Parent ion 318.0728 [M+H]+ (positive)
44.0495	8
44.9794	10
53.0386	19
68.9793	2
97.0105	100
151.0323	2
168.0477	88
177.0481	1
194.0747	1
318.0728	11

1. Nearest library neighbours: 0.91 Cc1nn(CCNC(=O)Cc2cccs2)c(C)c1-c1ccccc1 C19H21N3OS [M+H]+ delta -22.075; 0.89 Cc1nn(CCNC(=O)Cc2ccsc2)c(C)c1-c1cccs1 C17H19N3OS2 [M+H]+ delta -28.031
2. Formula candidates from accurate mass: C15H15N3OS2 (-0.4 ppm), C11H18ClF2NO3S (-2.8 ppm), C8H12F4N5O2P (-3.0 ppm), C13H16ClNO6 (-3.4 ppm); 32 CHNOPSFCl formulas within 5 ppm
3. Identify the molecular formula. C15H15N3OS2
4. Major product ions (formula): 168.0477 C8H10NOS+, 97.0105 C5H5S+, 44.0495 C2H6N+
5. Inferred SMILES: O=C(Cc1cccs1)NCCn1ccc(-c2ccsc2)n1
6. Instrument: Orbitrap ID-X, MSn scans merged into one pseudo-MS2
7. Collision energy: merged NCE 20/30/40/60
